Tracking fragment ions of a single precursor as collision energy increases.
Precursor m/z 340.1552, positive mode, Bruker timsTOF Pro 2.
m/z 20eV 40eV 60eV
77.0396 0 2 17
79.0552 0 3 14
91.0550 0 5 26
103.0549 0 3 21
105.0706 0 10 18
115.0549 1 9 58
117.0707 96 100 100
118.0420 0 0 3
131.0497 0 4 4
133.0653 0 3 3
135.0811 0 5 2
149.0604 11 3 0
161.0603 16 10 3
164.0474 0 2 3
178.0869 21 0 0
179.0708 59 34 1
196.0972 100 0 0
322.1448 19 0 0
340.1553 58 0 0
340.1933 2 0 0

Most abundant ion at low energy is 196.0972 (C10H14NO3+); at high energy it is 117.0707 (C9H9+).
adduct: [M+H]+
fragments: 322.1448 C20H20NO3+; 196.0972 C10H14NO3+; 179.0708 C10H11O3+; 178.0869 C10H12NO2+; 161.0603 C10H9O2+; 149.0604 C9H9O2+; 117.0707 C9H9+; 115.0549 C9H7+
formula: C20H21NO4
smiles: COc1cc(C(=O)O)ccc1CCNC(=O)C1CCc2ccccc21
